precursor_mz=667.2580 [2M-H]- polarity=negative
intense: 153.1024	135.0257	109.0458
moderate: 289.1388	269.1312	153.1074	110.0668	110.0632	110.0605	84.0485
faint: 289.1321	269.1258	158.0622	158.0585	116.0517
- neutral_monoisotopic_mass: 334.1329
- Based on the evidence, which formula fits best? C17H19FN2O4
- Precursor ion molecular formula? C34H37F2N4O8-
- Equivalents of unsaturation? 9
- SMILES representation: O=C(Cc1ccccc1F)N1CCN(C(=O)C2(C(=O)O)CC2)CC1
- Which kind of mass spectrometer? Bruker timsTOF Pro 2
- Collision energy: 60 eV
- CCS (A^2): 244.6
